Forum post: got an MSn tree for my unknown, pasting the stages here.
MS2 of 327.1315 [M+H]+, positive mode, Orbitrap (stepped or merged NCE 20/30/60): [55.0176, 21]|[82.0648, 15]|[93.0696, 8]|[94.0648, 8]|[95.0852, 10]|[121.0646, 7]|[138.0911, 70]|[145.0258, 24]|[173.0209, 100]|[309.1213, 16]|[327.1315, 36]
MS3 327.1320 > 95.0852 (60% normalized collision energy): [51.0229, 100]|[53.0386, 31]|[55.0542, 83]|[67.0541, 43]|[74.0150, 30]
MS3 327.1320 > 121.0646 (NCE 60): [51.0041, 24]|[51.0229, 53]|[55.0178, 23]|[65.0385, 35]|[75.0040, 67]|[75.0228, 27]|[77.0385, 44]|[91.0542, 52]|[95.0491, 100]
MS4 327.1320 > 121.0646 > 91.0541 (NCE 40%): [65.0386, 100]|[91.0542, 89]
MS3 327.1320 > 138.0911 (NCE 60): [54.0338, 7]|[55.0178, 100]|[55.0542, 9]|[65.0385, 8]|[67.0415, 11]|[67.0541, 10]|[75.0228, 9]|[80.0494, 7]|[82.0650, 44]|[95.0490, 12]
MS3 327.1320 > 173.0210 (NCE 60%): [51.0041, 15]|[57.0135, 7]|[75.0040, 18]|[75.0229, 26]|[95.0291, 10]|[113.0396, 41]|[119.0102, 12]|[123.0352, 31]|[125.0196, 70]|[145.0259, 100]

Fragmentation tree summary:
C16H18F3N2O2+ -(C9H7F3N2O2)-> C7H11+
C16H18F3N2O2+ -(C8H9F3N2O)-> C8H9O+ -(CH2O)-> C7H7+
C16H18F3N2O2+ -(C8H6F3NO)-> C8H12NO+
C16H18F3N2O2+ -(C8H14N2O)-> C8H4F3O+
Q: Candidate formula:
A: C16H17F3N2O2
Q: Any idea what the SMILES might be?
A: C1(NC(=O)c2cccc(C(F)F)c2F)CCC(=O)NC12CCC2
